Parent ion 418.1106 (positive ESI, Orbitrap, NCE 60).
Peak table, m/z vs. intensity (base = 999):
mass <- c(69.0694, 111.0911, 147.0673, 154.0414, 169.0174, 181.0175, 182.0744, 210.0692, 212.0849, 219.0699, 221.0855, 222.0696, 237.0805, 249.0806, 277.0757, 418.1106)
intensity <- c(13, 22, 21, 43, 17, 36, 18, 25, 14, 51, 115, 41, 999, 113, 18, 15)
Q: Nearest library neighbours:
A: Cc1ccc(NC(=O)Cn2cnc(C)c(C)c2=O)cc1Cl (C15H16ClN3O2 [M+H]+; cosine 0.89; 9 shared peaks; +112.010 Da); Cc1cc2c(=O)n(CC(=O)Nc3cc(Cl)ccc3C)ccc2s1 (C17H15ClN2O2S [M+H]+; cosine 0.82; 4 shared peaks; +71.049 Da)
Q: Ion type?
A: [M+H]+
Q: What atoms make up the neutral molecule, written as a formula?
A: C19H20ClN5O2S
Q: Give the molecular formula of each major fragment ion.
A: 249.0806 C11H13N4OS+; 237.0805 C10H13N4OS+; 221.0855 C10H13N4S+; 219.0699 C10H11N4S+; 181.0175 C6H5N4OS+; 154.0414 C8H9ClN+
Q: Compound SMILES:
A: Cc1ccc(Cl)cc1NC(=O)Cn1cnc2nc(N3CCCCC3)sc2c1=O
